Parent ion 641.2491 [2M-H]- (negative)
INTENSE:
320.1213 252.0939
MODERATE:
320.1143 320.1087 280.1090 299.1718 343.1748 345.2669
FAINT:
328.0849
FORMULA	C16H17F2N3O2
NAME	N-cyclobutyl-N-(2,2-difluoroethyl)-2-methyl-4-oxo-3,4-dihydroquinazoline-7-carboxamide
SMILES	Cc1nc2cc(C(=O)N(CC(F)F)C3CCC3)ccc2c(=O)[nH]1
INSTRUMENT	Bruker timsTOF Pro 2
COLLISION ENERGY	60 eV
CCS	243.0
